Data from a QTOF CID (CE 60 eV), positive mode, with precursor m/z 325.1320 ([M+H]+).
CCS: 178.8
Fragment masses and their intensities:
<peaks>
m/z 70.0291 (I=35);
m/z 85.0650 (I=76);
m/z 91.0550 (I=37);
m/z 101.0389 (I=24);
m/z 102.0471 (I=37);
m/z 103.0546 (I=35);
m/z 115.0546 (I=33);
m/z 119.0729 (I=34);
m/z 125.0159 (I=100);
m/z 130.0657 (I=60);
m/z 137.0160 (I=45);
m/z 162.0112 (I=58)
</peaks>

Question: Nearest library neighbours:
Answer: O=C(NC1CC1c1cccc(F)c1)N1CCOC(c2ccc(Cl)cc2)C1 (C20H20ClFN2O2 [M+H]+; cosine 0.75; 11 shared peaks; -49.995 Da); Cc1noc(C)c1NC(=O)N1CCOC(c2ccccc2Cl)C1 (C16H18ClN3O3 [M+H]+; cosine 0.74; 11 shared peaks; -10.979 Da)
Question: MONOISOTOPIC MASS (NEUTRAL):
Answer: 324.1241
Question: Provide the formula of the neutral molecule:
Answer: C16H21ClN2O3
Question: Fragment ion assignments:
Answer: 162.0112 C9H5ClN+; 137.0160 C8H6Cl+; 130.0657 C9H8N+; 125.0159 C7H6Cl+; 85.0650 C5H9O+
Question: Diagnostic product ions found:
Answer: 125.0159 = chlorobenzyl, 91.0550 = benzyl/tropylium
Question: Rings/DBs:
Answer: 7
Question: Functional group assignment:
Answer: methoxy, urea, benzene ring, morpholine, aryl chloride
Question: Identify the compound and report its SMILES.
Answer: COC1(C)CC1NC(=O)N1CCOC(c2cccc(Cl)c2)C1
